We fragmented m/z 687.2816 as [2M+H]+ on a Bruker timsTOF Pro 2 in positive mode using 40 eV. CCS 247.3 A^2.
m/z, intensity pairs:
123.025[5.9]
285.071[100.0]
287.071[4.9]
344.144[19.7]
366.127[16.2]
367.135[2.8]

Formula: C15H22FN3O3S
Fragments: 123.025 C7H4FO+
Smiles: CCN(C)S(=O)(=O)NC1CCN(C(=O)c2ccccc2F)CC1
